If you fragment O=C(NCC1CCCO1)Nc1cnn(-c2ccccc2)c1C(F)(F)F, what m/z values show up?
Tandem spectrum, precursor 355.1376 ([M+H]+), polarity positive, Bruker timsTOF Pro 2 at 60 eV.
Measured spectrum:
strong (>30%): 67.0541 84.0806 85.0648 134.0404 159.0361 161.0512 179.0420 188.0626 214.0418
medium (5-30%): 77.0386 107.0296 109.0450 141.0450 168.0562 184.0374 191.0421
